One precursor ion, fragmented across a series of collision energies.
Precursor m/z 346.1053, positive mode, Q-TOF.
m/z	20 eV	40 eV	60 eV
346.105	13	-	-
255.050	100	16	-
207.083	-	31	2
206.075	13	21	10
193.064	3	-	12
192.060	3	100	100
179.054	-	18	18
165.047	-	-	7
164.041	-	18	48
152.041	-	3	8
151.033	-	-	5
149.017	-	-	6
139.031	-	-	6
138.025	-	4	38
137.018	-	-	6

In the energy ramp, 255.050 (C10H13N3OS2+) starts as the base peak and 192.060 (C9H10N3S+) ends as it.
How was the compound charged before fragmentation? [M+H]+. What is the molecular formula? C17H19N3OS2. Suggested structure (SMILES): Cc1nc(NCCS(=O)Cc2ccccc2)c2c(C)csc2n1.
